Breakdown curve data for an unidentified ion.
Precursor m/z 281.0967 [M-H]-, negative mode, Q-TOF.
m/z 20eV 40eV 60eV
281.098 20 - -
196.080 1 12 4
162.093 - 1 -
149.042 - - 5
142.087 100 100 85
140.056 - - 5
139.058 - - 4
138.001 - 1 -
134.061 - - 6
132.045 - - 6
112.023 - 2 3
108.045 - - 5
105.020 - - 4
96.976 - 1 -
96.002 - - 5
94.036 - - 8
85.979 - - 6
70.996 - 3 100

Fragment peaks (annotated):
196.080 C10H14NOS-; 142.087 C7H12NO2-
Elemental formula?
C13H18N2O3S
What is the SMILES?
Cc1nc(CC(=O)N2CCC(C(=O)O)CC2C)cs1
